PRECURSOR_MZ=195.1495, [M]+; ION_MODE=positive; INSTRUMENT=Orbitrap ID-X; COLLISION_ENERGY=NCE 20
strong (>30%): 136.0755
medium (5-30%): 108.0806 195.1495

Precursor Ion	C11H19N2O+
Fragments	136.0755 C8H10NO+, 108.0806 C7H10N+
Neutral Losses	C3H9N (trimethylamine) to 136.0755
Formula	C11H19N2O+
Class	Organoheterocyclic compounds > Pyrrolidines > N-alkylpyrrolidines
Groups	lactam; quaternary ammonium; alkyne
Smiles	C[N+](C)(C)CC#CCN1CCCC1=O
Name	Oxotremorine M
